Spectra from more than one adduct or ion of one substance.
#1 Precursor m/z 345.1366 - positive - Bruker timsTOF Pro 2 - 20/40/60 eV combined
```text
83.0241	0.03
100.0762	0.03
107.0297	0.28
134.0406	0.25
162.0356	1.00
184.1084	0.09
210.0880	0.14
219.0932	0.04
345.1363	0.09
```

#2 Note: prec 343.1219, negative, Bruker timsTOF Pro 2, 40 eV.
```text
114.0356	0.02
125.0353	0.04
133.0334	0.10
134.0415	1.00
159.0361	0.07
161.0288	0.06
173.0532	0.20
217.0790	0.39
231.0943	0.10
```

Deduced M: 344.1293 from 345.1366 as [M+H]+, 344.1292 from 343.1219 as [M-H]-.
Formula	C17H17FN4O3
Fragments	from the [M-H]- precursor, 231.0943 C13H12FN2O-, 217.0790 C12H10FN2O-, 173.0532 C10H6FN2-, 134.0415 C8H5FN-, 133.0334 C8H4FN-
Smiles	Cc1noc(C2CN(C(=O)c3cc4c(F)cccc4[nH]3)CC(C)O2)n1
Name	4-fluoro-2-[(2R,6R)-2-methyl-6-(3-methyl-1,2,4-oxadiazol-5-yl)morpholine-4-carbonyl]-1H-indole
